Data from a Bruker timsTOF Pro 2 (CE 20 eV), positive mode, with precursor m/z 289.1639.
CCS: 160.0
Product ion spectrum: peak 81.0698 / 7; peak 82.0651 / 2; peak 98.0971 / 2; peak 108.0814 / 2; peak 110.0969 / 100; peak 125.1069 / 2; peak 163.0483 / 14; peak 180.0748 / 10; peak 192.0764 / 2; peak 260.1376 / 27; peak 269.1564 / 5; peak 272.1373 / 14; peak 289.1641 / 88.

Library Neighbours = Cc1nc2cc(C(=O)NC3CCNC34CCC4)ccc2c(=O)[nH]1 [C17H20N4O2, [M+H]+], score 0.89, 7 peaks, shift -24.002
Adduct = [M+H]+
Candidate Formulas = C13H19F3N4 (+1.5 ppm), C8H17FN10O (-1.6 ppm), C14H24O6 (-2.3 ppm), C11H16N10 (+2.4 ppm); 16 CHNOPSFCl formulas within 10 ppm
Formula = C13H19F3N4
Fragments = 260.1376 C12H17F3N3+; 163.0483 C6H6F3N2+; 110.0969 C7H12N+
Smiles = Cn1nc(C(F)(F)F)cc1CNC12CCCC1NCC2
